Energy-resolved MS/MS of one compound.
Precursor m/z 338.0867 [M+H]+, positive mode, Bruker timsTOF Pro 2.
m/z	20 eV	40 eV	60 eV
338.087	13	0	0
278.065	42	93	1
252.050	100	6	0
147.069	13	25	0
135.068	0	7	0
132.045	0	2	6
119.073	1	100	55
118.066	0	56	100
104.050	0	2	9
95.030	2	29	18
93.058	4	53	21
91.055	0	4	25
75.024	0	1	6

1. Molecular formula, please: C16H16FNO4S
2. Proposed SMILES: COC(C)C(=O)Nc1ccc(S(=O)(=O)c2ccc(F)cc2)cc1
3. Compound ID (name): N-[4-(4-fluorobenzenesulfonyl)phenyl]-2-methoxypropanamide
